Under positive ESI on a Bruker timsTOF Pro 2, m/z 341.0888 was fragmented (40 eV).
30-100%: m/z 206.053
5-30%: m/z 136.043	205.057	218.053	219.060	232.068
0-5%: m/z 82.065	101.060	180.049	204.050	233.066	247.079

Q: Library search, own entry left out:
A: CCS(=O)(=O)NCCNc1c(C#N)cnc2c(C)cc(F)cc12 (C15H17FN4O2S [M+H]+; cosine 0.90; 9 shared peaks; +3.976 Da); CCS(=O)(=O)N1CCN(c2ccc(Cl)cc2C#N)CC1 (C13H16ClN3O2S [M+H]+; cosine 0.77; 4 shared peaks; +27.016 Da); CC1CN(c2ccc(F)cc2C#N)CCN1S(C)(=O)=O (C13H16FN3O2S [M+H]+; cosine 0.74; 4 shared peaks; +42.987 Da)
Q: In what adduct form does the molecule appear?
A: [M+H]+
Q: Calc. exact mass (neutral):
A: 340.0806
Q: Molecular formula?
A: C14H14F2N4O2S
Q: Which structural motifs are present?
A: nitrile; sulfonamide; benzene ring; pyridine; aryl fluoride
Q: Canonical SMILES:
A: CCS(=O)(=O)NCCNc1c(C#N)cnc2c(F)cc(F)cc12
